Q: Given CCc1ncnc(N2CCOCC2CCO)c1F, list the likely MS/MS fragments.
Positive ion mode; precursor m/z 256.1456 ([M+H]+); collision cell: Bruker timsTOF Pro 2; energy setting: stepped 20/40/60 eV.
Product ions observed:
m/z	abundance
112.0434	0.04
125.0515	0.04
126.0589	0.20
133.0640	0.07
140.0617	0.05
141.0804	0.25
142.0795	0.08
148.0867	0.06
153.0699	0.06
168.0934	0.19
186.1038	0.10
256.1462	1.00
Ion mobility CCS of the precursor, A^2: 153.9
